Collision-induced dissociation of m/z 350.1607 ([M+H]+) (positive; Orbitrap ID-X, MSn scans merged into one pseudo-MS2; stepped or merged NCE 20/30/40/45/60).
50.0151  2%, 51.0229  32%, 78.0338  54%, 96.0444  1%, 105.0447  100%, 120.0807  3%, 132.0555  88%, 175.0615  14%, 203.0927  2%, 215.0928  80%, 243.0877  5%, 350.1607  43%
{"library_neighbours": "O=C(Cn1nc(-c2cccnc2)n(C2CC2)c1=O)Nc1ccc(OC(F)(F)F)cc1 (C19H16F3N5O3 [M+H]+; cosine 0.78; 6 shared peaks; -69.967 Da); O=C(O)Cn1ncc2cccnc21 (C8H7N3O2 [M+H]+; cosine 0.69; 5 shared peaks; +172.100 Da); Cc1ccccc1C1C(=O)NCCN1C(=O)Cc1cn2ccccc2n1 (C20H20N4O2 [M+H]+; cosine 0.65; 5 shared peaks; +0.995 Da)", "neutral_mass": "349.1539", "formula": "C19H19N5O2", "fragments": "215.0928 C11H11N4O+, 175.0615 C8H7N4O+, 78.0338 C5H4N+", "rdbe": "13", "groups": "amide; benzene ring; pyridine", "smiles": "c1cncc(-c2nn(CC(=O)Nc3ccccc3C)c(=O)n2C2CC2)c1"}
